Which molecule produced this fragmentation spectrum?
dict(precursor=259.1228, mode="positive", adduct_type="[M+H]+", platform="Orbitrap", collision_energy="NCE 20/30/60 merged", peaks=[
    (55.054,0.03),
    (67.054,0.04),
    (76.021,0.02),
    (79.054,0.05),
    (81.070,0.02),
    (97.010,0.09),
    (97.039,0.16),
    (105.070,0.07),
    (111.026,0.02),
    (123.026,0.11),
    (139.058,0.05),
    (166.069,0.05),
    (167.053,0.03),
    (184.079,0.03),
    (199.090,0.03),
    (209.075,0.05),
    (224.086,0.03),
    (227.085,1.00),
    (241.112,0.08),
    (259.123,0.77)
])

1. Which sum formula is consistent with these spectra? C10H18N4O2S
2. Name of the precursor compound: Biotin hydrazide
3. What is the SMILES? C(CCC1SCC2NC(=O)NC21)CC(=O)NN
